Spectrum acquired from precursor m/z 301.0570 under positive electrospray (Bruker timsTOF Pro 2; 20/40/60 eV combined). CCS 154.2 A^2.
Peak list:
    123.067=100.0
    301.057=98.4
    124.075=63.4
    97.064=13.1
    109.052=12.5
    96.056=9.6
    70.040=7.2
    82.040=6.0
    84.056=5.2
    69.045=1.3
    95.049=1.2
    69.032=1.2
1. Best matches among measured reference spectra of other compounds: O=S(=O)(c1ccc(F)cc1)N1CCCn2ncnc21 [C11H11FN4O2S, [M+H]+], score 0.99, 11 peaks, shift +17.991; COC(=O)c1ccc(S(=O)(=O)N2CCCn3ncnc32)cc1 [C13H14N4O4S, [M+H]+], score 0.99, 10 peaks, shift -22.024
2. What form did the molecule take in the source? [M+H]+
3. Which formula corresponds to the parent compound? C11H10F2N4O2S
4. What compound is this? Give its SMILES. O=S(=O)(c1cccc(F)c1F)N1CCCn2ncnc21
5. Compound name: 4-(2,3-difluorobenzenesulfonyl)-4H,5H,6H,7H-[1,2,4]triazolo[1,5-a]pyrimidine
